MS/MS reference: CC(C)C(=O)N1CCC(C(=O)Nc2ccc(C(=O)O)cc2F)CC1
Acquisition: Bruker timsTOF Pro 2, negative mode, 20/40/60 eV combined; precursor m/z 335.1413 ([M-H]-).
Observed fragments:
moz=335.140, h=81, ion=C17H20FN2O4- / moz=315.135, h=41, ion=C17H19N2O4- / moz=291.151, h=18, ion=C16H20FN2O2- / moz=271.145, h=100, ion=C16H19N2O2- / moz=221.109, h=4, ion=C12H14FN2O- / moz=201.103, h=7, ion=C12H13N2O- / moz=172.076, h=11, ion=C11H10NO- / moz=118.029, h=7, ion=C7H4NO-
CCS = 202.4
